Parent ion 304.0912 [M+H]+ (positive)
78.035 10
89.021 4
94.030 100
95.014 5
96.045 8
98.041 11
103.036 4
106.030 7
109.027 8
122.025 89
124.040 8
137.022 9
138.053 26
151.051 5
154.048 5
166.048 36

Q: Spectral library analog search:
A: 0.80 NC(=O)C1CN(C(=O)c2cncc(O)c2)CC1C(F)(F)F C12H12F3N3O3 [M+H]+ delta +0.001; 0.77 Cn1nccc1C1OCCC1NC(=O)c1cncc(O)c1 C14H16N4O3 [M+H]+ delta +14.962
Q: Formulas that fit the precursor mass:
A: C12H12F3N3O3 (+2.8 ppm), C17H18ClNS (-3.1 ppm), C10H14F5N3S (+3.5 ppm), C12H15F2N3O2S (-4.6 ppm); 47 CHNOPSFCl formulas within 10 ppm
Q: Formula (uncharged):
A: C12H12F3N3O3
Q: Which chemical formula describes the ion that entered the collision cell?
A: C12H13F3N3O3+
Q: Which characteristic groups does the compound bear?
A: amide; pyridine; pyrrolidine; trifluoromethyl
Q: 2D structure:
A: NC(=O)C1CN(C(=O)c2ccc(O)nc2)CC1C(F)(F)F
Q: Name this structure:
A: (3S,4S)-1-(6-hydroxypyridine-3-carbonyl)-4-(trifluoromethyl)pyrrolidine-3-carboxamide
Q: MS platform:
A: Bruker timsTOF Pro 2
Q: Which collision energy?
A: 60 eV
Q: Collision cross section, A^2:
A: 165.7
